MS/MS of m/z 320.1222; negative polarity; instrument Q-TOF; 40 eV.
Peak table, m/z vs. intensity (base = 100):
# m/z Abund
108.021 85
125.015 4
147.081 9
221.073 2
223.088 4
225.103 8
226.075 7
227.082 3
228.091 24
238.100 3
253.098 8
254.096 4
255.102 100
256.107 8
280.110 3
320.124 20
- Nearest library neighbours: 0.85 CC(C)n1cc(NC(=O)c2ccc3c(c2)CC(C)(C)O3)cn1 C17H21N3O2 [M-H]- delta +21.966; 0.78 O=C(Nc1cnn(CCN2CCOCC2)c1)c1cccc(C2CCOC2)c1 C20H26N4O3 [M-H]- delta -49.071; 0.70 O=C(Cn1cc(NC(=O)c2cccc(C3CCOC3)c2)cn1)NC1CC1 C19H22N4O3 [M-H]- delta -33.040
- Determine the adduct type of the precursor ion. [M-H]-
- Candidate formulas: C11H20F5N3S (-1.0 ppm), C16H17F2N3O2 (+1.8 ppm), C11H17F6N3O (+5.9 ppm), C12H23ClF3NO3 (-7.4 ppm), C9H22F3N5S2 (+8.1 ppm); 41 CHNOPSFCl formulas within 10 ppm
- Identify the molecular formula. C16H17F2N3O2
- Fragment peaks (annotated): 255.102 C14H13N3O2-, 253.098 C15H13N2O2-, 228.091 C13H12N2O2-, 226.075 C13H10N2O2-, 225.103 C14H13N2O-, 223.088 C14H11N2O-, 147.081 C10H11O-, 108.021 C4H2N3O-
- Structure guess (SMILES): O=C(Nc1cnn(CC(F)F)c1)c1cccc(C2CCOC2)c1
- What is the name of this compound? N-[1-(2,2-difluoroethyl)-1H-pyrazol-4-yl]-3-(oxolan-3-yl)benzamide
